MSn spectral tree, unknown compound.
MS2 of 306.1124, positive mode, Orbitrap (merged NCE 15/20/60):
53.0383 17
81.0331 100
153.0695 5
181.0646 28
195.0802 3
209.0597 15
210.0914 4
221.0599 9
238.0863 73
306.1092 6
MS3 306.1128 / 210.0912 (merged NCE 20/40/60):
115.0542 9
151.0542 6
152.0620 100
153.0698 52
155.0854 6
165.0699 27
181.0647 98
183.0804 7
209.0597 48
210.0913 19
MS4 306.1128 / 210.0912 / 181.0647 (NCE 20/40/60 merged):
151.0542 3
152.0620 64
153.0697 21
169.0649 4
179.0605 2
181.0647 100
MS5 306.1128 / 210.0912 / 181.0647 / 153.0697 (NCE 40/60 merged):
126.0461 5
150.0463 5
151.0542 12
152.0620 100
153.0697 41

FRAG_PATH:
C19H16NO3+, minus C5H4O2 gives C14H12NO+, minus CH3N gives C13H9O+, minus CO gives C12H9+
ADDUCT	[M+H]+
FORMULA	C19H15NO3
SMILES	O=C(Cc1coc2ccc3ccccc3c12)NCc1ccco1
